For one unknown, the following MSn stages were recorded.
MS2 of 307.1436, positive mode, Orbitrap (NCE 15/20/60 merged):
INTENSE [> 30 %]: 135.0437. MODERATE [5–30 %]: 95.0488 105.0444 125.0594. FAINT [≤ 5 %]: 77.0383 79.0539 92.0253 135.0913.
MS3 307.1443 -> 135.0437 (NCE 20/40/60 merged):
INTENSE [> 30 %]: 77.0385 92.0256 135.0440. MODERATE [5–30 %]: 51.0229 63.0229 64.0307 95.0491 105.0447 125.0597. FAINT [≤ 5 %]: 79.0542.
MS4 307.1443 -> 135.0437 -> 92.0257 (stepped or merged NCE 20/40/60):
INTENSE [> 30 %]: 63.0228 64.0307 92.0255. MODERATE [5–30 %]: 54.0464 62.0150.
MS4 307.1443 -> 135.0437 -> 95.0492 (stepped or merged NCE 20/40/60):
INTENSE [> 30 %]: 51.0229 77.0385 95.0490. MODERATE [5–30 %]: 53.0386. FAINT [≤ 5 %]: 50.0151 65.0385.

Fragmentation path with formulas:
C19H19N2O2+ -(C11H12N2)-> C8H7O2+ -(C2H3O)-> C6H4O+
C19H19N2O2+ -(C11H12N2)-> C8H7O2+ -(C2O)-> C6H7O+
Identify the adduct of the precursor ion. [M+H-H2O]+
Q: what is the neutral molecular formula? C19H20N2O3
Best-matching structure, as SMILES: CCC1=NN(C(=O)c2ccc(OC)cc2)C(O)(c2ccccc2)C1
